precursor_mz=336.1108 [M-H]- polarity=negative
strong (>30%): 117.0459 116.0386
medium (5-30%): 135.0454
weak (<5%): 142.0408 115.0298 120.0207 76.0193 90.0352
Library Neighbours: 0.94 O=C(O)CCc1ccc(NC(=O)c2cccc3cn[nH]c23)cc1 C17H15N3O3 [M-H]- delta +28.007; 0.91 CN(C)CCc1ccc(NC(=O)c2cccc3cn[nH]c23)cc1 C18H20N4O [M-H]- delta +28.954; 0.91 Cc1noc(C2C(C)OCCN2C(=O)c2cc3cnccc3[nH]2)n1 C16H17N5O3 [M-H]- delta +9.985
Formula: C17H15N5O3
Name: methyl 4-({[4-(1H-1,2,3,4-tetrazol-1-yl)phenyl]formamido}methyl)benzoate
Smiles: COC(=O)c1ccc(CNC(=O)c2ccc(-n3cnnn3)cc2)cc1
Instrument: Bruker timsTOF Pro 2
Collision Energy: 40 eV
Ccs: 188.6
